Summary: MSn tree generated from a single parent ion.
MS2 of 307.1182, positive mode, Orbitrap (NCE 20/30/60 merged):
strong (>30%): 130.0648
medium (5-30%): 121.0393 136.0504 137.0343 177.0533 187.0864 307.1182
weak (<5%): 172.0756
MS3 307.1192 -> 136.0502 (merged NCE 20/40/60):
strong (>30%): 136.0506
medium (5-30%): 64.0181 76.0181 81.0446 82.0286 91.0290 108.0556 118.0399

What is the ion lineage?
C17H15N4O2+ -(C11H9NO)-> C6H6N3O+
ADDUCT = [M+H]+
FORMULA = C17H14N4O2
SMILES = O=c1ccc(-c2noc(CCc3c[nH]c4ccccc34)n2)c[nH]1
NAME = 5-{5-[2-(1H-INDOL-3-YL)ETHYL]-1,2,4-OXADIAZOL-3-YL}-1,2-DIHYDROPYRIDIN-2-ONE
